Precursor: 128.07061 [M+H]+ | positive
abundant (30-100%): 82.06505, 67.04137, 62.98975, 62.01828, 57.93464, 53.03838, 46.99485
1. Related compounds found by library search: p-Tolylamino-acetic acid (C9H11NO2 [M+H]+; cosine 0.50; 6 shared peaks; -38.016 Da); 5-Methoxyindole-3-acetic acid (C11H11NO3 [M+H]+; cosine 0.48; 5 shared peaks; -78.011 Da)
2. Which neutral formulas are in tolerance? C6H9NO2 (0.0 ppm)
3. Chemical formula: C6H9NO2
4. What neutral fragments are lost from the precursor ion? CH2O2 (formic acid (or H2O + CO)) to 82.06505
5. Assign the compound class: Organoheterocyclic compounds > Pyridines and derivatives > Hydropyridines
6. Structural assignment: O=C(O)C1=CCNCC1
7. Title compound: isoguvacine
8. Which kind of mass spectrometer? Orbitrap ID-X
9. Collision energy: NCE 60
